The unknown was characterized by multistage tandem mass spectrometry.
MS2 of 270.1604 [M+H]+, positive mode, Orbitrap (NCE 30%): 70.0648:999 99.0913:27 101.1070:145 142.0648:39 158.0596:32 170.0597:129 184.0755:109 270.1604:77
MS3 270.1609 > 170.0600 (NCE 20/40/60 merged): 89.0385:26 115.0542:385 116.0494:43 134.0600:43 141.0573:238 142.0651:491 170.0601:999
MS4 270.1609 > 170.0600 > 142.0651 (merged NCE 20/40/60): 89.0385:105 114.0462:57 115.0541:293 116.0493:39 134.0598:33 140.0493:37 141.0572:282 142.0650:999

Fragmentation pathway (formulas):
C16H20N3O+ -(C5H12N2)-> C11H8NO+ -(CO)-> C10H8N+
{"formula": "C16H19N3O", "smiles": "c1ccc2c(c1)CCC2Cc1nc(C2CCCN2)no1"}
